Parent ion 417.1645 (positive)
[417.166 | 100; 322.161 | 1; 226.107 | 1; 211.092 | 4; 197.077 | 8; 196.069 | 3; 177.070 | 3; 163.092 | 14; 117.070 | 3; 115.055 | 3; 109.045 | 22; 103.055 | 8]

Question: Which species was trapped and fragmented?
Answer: [M+H]+
Question: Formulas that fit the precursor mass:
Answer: C22H25FN2O3S (+0.6 ppm), C17H20F4N6O2 (-2.8 ppm), C21H33ClO2S2 (-9.2 ppm); 169 CHNOPSFCl formulas within 10 ppm
Question: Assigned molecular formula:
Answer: C22H25FN2O3S
Question: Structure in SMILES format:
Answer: CNS(=O)(=O)c1cccc2c1CCN(C(=O)C1(c3ccccc3F)CCCC1)C2
Question: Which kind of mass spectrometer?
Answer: Bruker timsTOF Pro 2
Question: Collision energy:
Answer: 20/40/60 eV combined
Question: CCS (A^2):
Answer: 192.1
